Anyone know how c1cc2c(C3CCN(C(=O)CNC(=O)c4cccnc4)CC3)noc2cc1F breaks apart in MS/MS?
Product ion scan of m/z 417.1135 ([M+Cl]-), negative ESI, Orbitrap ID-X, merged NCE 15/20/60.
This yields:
> 30 %	136.0197	303.0290	381.1363	417.1129
5–30 %	44.9977	371.0155
